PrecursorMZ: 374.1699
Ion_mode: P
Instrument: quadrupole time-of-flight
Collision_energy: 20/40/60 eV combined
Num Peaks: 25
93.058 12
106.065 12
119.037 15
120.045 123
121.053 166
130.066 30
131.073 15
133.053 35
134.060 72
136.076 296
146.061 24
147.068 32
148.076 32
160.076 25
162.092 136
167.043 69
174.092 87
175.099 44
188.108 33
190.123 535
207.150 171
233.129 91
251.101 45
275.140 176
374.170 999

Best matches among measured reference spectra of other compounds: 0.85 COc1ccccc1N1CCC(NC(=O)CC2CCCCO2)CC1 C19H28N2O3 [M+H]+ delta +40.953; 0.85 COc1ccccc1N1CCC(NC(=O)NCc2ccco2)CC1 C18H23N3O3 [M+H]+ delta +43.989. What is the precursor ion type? [M+H]+. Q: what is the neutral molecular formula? C17H22F3N3O3. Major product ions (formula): 275.140 C15H19N2O3+; 207.150 C12H19N2O+; 190.123 C12H16NO+; 162.092 C10H12NO+; 136.076 C8H10NO+. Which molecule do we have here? N'-[1-(2-methoxyphenyl)piperidin-4-yl]-N-(2,2,2-trifluoroethyl)propanediamide. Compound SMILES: C1(NC(=O)CC(=O)NCC(F)(F)F)CCN(c2ccccc2OC)CC1.
